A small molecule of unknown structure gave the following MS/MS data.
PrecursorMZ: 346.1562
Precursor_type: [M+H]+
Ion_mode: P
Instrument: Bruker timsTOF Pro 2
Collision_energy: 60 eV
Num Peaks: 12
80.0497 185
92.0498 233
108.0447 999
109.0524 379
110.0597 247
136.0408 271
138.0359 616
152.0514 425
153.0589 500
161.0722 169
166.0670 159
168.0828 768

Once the [M+H]+ adduct is accounted for, M = 346.1562 - 1.0073 = 345.1489 Da.
Formula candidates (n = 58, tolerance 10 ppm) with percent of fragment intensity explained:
C18H20FN3O3 +0.2 ppm, 100%
C14H19N9S +1.5 ppm, 100%
C21H19N3O2 +3.5 ppm, 100%
Explained-intensity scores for C18H20FN3O3 and C14H19N9S are indistinguishable; the molecular formula is C18H20FN3O3 (+0.2 ppm, RDBE 10).
Key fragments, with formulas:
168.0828 C9H11FNO+, loss of C9H10N2O2
153.0589 C8H8FNO+, loss of C10H13N2O2
152.0514 C8H7FNO+, loss of C10H14N2O2
138.0359 C7H5FNO+, loss of C11H16N2O2
110.0597 C6H8NO+, loss of C12H13FN2O2
109.0524 C6H7NO+, loss of C12H14FN2O2
108.0447 C6H6NO+, loss of C12H15FN2O2
Annotation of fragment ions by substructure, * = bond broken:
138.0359 *N(*)c1cc(OC)ccc1F
110.0597 *c1cc(C)nc(O)c1
109.0524 *c1cc(C)nc(O)c1
108.0447 *c1cc(C)nc(O)c1
Identity: 4-[4-(2-fluoro-5-methoxyphenyl)piperazine-1-carbonyl]-6-methylpyridin-2-ol, C18H20FN3O3, structure COc1ccc(F)c(N2CCN(C(=O)c3cc(C)nc(O)c3)CC2)c1.
